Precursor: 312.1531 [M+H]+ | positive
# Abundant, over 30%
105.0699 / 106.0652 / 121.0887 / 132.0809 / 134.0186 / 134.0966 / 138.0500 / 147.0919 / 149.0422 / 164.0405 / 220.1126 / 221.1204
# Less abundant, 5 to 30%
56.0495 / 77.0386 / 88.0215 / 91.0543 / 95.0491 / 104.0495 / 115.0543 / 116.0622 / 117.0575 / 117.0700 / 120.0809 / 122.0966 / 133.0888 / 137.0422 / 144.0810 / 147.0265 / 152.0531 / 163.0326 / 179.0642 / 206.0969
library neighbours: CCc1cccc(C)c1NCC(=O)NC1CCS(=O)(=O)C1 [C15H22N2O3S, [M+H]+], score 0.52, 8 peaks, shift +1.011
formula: C18H21N3S
smiles: CCC1(c2ccccc2)NC(=S)N(c2ccc(C)c(C)c2)N1
instrument: Orbitrap ID-X
collision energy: 60% (normalized)
